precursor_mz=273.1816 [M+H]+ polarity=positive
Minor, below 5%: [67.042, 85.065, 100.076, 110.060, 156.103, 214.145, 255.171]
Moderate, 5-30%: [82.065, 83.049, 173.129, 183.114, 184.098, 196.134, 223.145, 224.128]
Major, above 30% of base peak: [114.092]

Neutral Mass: 272.1736
Formula: C13H24N2O4
Fragments: 224.128 C12H18NO3+; 196.134 C11H18NO2+; 173.129 C8H17N2O2+; 114.092 C6H12NO+; 82.065 C5H8N+
Smiles: CNC(=O)C1(COC)CCCN1C(=O)CC(C)(C)O
Name: 1-(3-hydroxy-3-methylbutanoyl)-2-(methoxymethyl)-N-methylpyrrolidine-2-carboxamide
Instrument: Bruker timsTOF Pro 2
Collision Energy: 20/40/60 eV combined
Ccs: 158.4
